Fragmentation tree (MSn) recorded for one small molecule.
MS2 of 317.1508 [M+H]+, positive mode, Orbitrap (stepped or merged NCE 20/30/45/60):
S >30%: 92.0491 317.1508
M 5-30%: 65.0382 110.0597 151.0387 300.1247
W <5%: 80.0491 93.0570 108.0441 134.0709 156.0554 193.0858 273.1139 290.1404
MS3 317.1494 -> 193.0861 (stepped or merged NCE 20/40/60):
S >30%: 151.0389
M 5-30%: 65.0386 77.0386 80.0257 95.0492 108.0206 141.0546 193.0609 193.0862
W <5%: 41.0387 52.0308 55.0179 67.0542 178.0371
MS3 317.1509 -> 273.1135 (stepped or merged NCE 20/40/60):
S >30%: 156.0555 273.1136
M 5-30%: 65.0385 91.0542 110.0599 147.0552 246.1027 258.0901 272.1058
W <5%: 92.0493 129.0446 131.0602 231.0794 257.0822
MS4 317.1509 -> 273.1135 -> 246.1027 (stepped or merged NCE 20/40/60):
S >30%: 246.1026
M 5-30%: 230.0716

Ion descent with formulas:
C18H17N6+ -(CH4N2)-> C17H13N4+ -(CHN)-> C16H12N3+
{"formula": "C18H16N6", "smiles": "Cc1cccc(-n2ncc3c(NCc4cccnc4)ncnc32)c1"}
